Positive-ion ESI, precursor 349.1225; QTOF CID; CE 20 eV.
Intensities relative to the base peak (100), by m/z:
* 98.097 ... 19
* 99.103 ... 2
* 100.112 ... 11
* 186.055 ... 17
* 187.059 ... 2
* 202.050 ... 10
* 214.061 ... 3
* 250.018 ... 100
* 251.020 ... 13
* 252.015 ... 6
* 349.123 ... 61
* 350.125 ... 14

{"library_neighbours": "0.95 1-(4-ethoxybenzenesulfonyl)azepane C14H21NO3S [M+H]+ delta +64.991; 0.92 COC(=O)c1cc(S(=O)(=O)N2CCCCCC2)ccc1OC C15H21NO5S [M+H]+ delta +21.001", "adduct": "[M+H]+", "candidate_formulas": "C12H15F3N6O3 (-1.6 ppm), C17H20N2O4S (+2.4 ppm), C20H14F2N4 (-9.9 ppm), C14H22ClFN4OS (-10.0 ppm); 94 CHNOPSFCl formulas within 10 ppm", "formula": "C17H20N2O4S", "precursor_ion": "C17H21N2O4S+", "fragments": "250.018 C11H8NO4S+, 186.055 C11H8NO2+, 100.112 C6H14N+, 98.097 C6H12N+", "groups": "amide, sulfonamide, benzene ring, piperidine, furan", "smiles": "CC1CCN(S(=O)(=O)c2ccc(NC(=O)c3ccco3)cc2)CC1", "name": "N-{4-[(4-methylpiperidin-1-yl)sulfonyl]phenyl}furan-2-carboxamide"}
